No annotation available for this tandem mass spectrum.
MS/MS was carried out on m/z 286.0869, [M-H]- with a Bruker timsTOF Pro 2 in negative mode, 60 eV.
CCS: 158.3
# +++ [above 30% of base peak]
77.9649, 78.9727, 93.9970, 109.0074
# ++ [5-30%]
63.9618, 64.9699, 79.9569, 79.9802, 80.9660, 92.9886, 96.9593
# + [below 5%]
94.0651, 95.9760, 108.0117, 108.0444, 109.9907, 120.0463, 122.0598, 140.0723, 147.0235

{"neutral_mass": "287.0940", "precursor_ion": "C11H16N3O4S-", "fragments": "109.0074 CH5N2O2S-, 78.9727 HNO2S-, 77.9649 NO2S-", "formula": "C11H17N3O4S", "rdbe": "5", "groups": "carboxylic acid, nitrile, sulfonamide, pyrrolidine", "smiles": "CC1C2CN(S(=O)(=O)N(C)CCC#N)C1(C(=O)O)C2", "name": "rac-(1R,4S,5S)-2-[(2-cyanoethyl)(methyl)sulfamoyl]-5-methyl-2-azabicyclo[2.1.1]hexane-1-carboxylic acid"}
